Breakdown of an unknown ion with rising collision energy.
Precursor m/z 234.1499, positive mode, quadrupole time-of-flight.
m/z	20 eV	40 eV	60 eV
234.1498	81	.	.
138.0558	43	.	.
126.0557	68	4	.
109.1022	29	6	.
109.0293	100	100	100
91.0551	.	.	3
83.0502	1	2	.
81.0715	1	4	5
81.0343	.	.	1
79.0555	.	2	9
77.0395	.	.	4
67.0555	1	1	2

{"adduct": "[M+H-H2O]+", "fragments": "138.0558 C7H8NO2+; 126.0557 C6H8NO2+; 109.1022 C8H13+; 109.0293 C6H5O2+", "formula": "C14H21NO3", "smiles": "Cc1ccc(C(=O)NCC2(O)CCCCCC2)o1"}
